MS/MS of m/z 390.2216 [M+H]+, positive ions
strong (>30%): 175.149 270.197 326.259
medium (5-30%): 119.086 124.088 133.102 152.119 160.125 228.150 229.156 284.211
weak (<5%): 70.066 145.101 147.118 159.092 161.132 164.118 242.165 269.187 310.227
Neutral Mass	389.2137
Candidate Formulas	C21H31N3O2S (+1.6 ppm), C20H36ClNO2S (-3.1 ppm), C16H31F4N3OS (+5.0 ppm); 61 CHNOPSFCl formulas within 10 ppm
Formula	C21H31N3O2S
Groups	sulfone, benzene ring
Smiles	Cc1cc(C(C)(C)C)cc(C)c1CS(=O)(=O)c1nnc(C(C)C)n1C1CC1
Instrument	Bruker timsTOF Pro 2
Collision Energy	40 eV
Ccs	196.5
